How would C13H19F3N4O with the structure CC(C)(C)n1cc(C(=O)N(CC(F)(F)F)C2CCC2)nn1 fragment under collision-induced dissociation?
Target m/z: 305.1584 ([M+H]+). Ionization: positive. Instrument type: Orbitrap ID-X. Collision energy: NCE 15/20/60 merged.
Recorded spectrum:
m/z 53.039:0.02 <C4H5+>,55.054:0.43 <C4H7+>,57.070:0.09 <C4H9+>,68.013:0.05,86.024:0.03,96.019:0.04 <C3H2N3O+>,104.031:0.02 <C4H4F2N+>,150.016:0.09 <C5H3F3NO+>,167.043:0.04,195.049:0.13 <C5H6F3N4O+>,221.090:0.03,249.096:1.00 <C9H12F3N4O+>,305.159:0.08 <C13H20F3N4O+>.
